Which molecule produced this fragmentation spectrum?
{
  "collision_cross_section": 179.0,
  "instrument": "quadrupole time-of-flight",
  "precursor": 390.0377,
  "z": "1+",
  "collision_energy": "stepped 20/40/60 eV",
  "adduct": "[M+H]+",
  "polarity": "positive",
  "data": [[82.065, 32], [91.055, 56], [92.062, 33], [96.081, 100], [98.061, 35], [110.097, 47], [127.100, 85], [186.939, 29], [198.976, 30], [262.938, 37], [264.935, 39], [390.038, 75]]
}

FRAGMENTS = 127.100 C7H13NO+, 96.081 C6H10N+, 91.055 C7H7+
FORMULA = C15H20BrNO4S
RDBE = 6
SMILES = C12(CCC1)CN(S(=O)(=O)c1ccc(OCC)c(Br)c1)CCO2
NAME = 8-(3-bromo-4-ethoxybenzenesulfonyl)-5-oxa-8-azaspiro[3.5]nonane
